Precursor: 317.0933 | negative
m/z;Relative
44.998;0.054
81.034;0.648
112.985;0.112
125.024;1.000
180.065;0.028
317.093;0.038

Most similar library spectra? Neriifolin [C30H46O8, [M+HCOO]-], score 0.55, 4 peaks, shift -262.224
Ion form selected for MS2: [M-H]-
Determine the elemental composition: C16H15FN2O4
Annotate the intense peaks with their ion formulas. 125.024 C6H5O3-; 81.034 C5H5O-
Neutral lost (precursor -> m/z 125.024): C10H9FN2O
Give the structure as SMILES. Cc1cc(OC2CN(C(=O)Nc3ccccc3F)C2)cc(=O)o1
MS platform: Orbitrap ID-X
Which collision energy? NCE 15/20/60 merged
